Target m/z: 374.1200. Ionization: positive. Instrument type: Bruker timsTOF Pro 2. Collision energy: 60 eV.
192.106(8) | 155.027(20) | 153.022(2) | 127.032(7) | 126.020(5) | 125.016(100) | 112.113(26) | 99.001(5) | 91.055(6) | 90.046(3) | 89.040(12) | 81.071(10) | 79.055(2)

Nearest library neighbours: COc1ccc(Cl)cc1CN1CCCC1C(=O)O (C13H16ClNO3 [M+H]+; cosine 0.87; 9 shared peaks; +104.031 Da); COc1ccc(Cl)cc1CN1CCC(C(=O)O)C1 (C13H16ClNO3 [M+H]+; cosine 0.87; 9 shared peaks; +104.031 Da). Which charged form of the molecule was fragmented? [M+H]+. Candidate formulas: C17H24ClNO4S (+3.4 ppm), C15H27Cl2FNO2P (-3.6 ppm), C12H22Cl2F5N3 (+4.4 ppm); 106 CHNOPSFCl formulas within 10 ppm. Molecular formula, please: C17H24ClNO4S. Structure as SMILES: COc1ccc(Cl)cc1CC(=O)N(C)C1CCCCC1S(C)(=O)=O. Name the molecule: 2-(5-chloro-2-methoxyphenyl)-N-(2-methanesulfonylcyclohexyl)-N-methylacetamide.
